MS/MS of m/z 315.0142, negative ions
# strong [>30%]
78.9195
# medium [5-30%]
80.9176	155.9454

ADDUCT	[M-H]-
FORMULA	C15H13BrN2O
GROUPS	amide; benzene ring; pyridine; aryl bromide
NAME	5-bromo-N-(2,3-dihydro-1H-inden-5-yl)pyridine-3-carboxamide
SMILES	O=C(Nc1ccc2c(c1)CCC2)c1cncc(Br)c1
INSTRUMENT	Bruker timsTOF Pro 2
COLLISION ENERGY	40 eV
CCS	169.4
